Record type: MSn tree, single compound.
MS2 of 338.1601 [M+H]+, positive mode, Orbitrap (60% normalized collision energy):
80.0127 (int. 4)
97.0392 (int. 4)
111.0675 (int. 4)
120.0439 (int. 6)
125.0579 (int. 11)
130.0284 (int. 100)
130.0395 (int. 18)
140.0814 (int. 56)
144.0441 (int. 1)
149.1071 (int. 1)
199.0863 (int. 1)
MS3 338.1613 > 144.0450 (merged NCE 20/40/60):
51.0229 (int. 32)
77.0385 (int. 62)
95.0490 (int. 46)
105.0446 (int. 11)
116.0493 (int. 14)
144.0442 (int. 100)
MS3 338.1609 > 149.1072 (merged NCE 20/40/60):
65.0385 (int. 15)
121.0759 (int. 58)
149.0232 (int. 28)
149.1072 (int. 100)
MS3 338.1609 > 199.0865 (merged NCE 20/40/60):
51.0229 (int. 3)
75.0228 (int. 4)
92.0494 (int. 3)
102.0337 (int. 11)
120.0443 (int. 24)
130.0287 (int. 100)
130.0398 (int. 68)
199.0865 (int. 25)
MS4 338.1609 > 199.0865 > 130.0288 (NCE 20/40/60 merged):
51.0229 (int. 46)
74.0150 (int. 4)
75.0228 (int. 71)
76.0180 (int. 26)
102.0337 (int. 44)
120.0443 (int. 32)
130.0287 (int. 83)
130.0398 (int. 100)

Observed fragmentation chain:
C18H20N5O2+ -(C9H14N4O)-> C9H6NO+
C18H20N5O2+ -(C6H9N3O)-> C12H11N2O+ -(C4H7N)-> C8H4NO+
- What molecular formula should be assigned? C18H19N5O2
- Canonical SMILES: c1(N(C)C)ccc(OC2CCN(C(=O)c3cccc(C#N)c3)C2)nn1
